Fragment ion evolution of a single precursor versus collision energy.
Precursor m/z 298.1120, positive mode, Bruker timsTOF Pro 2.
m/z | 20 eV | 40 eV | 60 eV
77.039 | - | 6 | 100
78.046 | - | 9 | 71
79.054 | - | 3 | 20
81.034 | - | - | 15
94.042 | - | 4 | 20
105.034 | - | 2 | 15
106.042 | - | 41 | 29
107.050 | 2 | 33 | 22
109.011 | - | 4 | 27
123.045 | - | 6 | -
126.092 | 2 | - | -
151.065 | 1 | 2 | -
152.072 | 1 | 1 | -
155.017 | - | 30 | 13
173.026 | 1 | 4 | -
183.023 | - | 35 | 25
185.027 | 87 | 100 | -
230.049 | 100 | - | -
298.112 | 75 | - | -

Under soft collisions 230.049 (C9H12NO4S+) leads; under hard collisions 77.039 (C6H5+) leads.
ADDUCT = [M+H]+
FRAGMENTS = 230.049 C9H12NO4S+, 185.027 C8H9O3S+, 155.017 C7H7O2S+, 109.011 C6H5S+, 107.050 C7H7O+, 106.042 C7H6O+, 105.034 C7H5O+, 94.042 C6H6O+
FORMULA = C14H19NO4S
NAME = N-cyclopentyl-2-(4-methanesulfonylphenoxy)acetamide
SMILES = O=S(C)(=O)c1ccc(OCC(=O)NC2CCCC2)cc1
